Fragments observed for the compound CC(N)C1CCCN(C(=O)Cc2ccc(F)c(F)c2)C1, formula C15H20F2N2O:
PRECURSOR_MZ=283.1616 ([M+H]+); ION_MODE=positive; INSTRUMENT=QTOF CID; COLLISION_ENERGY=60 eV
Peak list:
mz:82.065 int:4; mz:83.073 int:5; mz:84.081 int:9;
mz:101.020 int:11; mz:107.029 int:6; mz:112.112 int:16;
mz:127.036 int:100
CCS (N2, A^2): 163.0
